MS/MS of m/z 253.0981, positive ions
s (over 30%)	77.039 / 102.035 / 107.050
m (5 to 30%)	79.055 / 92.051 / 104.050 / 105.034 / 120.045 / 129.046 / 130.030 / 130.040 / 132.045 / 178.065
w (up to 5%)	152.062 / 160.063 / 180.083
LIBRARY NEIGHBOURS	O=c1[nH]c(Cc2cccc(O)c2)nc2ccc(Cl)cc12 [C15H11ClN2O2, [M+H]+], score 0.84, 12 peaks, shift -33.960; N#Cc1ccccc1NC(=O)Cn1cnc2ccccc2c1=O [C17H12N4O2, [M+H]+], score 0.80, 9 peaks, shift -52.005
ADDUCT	[M+H]+
FORMULA	C15H12N2O2
FRAGMENTS	130.030 C8H4NO+, 129.046 C8H5N2+, 107.050 C7H7O+, 105.034 C7H5O+, 79.055 C6H7+, 77.039 C6H5+
CLASS	Diazanaphthalenes
NP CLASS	Alkaloids / Anthranilic acid alkaloids / Quinazoline alkaloids
SMILES	O=c1[nH]c(Cc2ccc(O)cc2)nc2ccccc12
NAME	2-(4-hydroxybenzyl)quinazolin-4(3H)-one
MAIN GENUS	Isaria
INSTRUMENT	Bruker timsTOF Pro 2
COLLISION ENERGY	60 eV
